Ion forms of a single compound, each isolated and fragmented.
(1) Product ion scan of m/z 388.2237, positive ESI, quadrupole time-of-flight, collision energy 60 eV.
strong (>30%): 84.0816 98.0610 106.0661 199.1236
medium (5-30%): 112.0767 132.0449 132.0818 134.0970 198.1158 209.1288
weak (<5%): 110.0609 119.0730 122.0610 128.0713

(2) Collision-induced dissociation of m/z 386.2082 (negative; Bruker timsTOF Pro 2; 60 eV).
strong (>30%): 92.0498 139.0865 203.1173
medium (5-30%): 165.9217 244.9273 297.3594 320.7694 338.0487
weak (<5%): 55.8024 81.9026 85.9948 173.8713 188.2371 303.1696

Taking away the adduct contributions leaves 387.2164 from 388.2237 as [M+H]+; 387.2155 from 386.2082 as [M-H]-.
{"formula": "C21H29N3O4", "fragments": "from the [M+H]+ precursor, 199.1236 C13H15N2+; 132.0818 C9H10N+; 106.0661 C7H8N+; 98.0610 C5H8NO+; 84.0816 C5H10N+", "smiles": "CC(Cc1ccc(NC(=O)C2CCCN(C(=O)N3CCCC3)C2)cc1)C(=O)O"}
